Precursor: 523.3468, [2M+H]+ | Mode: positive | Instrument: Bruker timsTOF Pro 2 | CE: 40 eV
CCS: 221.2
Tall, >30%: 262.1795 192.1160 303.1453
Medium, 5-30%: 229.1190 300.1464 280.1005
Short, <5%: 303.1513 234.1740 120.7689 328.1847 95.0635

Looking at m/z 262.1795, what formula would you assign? C12H20N7+. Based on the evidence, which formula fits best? C12H19N7. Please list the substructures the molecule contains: secondary amine, tertiary amine, piperazine, pyrazole. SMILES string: Cn1cc(Cn2cc(CN3CCNCC3)nn2)cn1.
